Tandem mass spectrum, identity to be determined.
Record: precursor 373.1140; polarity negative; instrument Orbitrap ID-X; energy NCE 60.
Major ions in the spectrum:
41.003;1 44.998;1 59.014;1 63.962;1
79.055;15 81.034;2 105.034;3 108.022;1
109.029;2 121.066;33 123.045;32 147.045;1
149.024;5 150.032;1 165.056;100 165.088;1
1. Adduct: [M+HCOO]-
2. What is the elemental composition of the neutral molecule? C15H20O8
3. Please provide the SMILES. CC(=O)c1c(C)cc(OC2OC(CO)C(O)C(O)C2O)cc1O
